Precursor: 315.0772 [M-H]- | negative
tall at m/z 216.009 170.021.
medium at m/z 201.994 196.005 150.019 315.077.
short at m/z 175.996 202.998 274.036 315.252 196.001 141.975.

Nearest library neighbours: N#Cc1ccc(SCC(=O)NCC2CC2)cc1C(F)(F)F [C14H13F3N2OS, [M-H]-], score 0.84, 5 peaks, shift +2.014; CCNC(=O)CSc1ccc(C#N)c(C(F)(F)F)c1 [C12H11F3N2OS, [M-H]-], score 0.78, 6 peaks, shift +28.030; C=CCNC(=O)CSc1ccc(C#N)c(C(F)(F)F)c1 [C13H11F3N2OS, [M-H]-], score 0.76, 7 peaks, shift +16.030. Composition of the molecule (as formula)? C14H15F3N2OS. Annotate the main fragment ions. 216.009 C9H5F3NS-; 201.994 C8H3F3NS-; 170.021 C8H3F3N-. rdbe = 7. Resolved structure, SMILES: CC(C)(C)NC(=O)CSc1ccc(C#N)c(C(F)(F)F)c1. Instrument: Bruker timsTOF Pro 2. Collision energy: stepped 20/40/60 eV. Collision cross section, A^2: 178.7.
